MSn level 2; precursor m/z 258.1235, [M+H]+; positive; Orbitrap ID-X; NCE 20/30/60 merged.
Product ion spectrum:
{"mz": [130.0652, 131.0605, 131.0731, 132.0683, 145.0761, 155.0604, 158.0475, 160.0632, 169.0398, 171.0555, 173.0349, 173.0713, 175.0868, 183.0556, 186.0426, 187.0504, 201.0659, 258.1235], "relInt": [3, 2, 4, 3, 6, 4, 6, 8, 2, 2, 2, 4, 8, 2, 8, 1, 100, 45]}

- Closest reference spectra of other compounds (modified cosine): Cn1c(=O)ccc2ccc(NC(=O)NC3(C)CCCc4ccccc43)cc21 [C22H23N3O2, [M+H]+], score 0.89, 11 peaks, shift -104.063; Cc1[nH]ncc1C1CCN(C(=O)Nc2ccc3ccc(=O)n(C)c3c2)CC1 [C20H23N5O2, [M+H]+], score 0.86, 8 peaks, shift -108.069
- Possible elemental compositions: C14H15N3O2 (-0.8 ppm), C9H15F4N3O (+4.3 ppm), C8H21Cl2N5 (-4.6 ppm); 8 CHNOPSFCl formulas within 5 ppm
- Chemical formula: C14H15N3O2
- Formula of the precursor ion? C14H16N3O2+
- Key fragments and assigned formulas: 201.0659 C11H9N2O2+; 186.0426 C10H6N2O2+; 160.0632 C9H8N2O+
- Which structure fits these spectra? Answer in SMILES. Cn1c(=O)ccc2ccc(NC(=O)NC3CC3)cc21
